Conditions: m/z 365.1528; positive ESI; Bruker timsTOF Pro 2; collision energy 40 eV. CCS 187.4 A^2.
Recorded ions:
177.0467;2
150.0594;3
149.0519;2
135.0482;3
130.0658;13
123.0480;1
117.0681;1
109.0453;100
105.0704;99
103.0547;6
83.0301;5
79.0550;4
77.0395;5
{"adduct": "[M+H]+", "formula": "C19H17FN6O", "smiles": "c1ccc(F)cc1Cc1noc(Cn2nnc(Cc3ccc(C)cc3)n2)n1", "name": "2-({3-[(3-fluorophenyl)methyl]-1,2,4-oxadiazol-5-yl}methyl)-5-[(4-methylphenyl)methyl]-2H-1,2,3,4-tetrazole"}
